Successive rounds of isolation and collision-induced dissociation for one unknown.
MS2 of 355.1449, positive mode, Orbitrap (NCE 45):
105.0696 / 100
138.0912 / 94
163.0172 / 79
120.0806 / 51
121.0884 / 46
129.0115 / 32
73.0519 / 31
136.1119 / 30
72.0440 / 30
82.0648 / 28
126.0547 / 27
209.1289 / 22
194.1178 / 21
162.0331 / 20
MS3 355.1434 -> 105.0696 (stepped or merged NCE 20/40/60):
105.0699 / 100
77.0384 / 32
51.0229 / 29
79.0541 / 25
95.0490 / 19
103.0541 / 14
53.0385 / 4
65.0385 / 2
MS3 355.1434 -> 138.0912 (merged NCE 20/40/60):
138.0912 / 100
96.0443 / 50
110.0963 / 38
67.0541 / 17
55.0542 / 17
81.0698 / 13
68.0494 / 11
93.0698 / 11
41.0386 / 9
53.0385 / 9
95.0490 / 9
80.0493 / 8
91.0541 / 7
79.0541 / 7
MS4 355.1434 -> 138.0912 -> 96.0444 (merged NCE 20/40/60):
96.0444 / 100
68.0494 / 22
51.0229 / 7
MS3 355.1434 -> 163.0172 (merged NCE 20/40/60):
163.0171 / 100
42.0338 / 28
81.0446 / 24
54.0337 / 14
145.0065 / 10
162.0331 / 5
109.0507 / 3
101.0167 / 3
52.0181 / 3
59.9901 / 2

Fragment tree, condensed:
C15H23N4O4S+ -(C7H14N4O4S)-> C8H9+
C15H23N4O4S+ -(C7H11N3O3S)-> C8H12NO+ -(C3H6)-> C5H6NO+
ADDUCT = [M+H]+
FORMULA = C15H22N4O4S
SMILES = CN1CC2(CC3CCC(C2)N3S(=O)(=O)c2cn(C)cn2)OCC1=O
